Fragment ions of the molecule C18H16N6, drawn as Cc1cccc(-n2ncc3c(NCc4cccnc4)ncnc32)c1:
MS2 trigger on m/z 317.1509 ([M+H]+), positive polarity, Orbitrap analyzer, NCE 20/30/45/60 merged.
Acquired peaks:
big peaks	92.0491 / 317.1508
mid-size peaks	65.0382 / 110.0597 / 300.1247
small peaks	80.0491 / 134.0709 / 156.0554 / 273.1139 / 290.1404
